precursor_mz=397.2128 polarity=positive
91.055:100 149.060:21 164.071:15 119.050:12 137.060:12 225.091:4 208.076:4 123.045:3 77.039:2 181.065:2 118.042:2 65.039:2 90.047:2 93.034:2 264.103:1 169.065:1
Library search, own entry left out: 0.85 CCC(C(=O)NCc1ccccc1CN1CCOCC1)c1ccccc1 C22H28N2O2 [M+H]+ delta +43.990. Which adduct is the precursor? [M+H]+. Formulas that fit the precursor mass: C15H30ClFN6O3 (+0.8 ppm), C23H28N2O4 (+1.6 ppm), C21H33FN2S2 (-3.5 ppm); 78 CHNOPSFCl formulas within 10 ppm. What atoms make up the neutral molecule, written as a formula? C23H28N2O4. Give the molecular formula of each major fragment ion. 164.071 C9H10NO2+, 149.060 C9H9O2+, 137.060 C8H9O2+, 119.050 C8H7O+, 91.055 C7H7+. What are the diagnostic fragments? 91.055 = benzyl/tropylium; 77.039 = phenyl. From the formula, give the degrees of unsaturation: 11. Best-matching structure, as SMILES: CC1CN(Cc2ccc(C(=O)NCc3ccc4c(c3)OCCO4)cc2)CC(C)O1. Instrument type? Bruker timsTOF Pro 2. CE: 60 eV. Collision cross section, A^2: 215.6.
